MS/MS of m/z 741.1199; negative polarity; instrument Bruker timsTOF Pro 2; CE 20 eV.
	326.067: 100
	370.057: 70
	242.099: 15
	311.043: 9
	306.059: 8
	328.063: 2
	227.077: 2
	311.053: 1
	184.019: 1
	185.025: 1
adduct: [2M-H]-
formula: C16H15F2NO5S
smiles: COc1ccc(CC(=O)O)cc1S(=O)(=O)N(C)c1ccc(F)c(F)c1
